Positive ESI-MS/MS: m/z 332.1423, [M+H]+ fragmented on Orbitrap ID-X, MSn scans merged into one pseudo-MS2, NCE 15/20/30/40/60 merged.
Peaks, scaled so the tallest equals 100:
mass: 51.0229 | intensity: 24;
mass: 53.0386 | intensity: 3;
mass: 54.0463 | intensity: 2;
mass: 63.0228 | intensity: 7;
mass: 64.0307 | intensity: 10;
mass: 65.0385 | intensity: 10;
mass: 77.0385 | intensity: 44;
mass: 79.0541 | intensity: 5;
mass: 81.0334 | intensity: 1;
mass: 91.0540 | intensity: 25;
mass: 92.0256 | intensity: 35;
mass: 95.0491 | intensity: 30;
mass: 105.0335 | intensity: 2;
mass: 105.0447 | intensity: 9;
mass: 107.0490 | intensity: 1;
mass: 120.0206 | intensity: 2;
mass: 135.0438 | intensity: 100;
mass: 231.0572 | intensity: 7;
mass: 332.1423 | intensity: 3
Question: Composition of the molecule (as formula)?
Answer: C17H21N3O2S
Question: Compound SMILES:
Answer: CCc1nnc(C2CCN(C(=O)c3ccccc3OC)CC2)s1
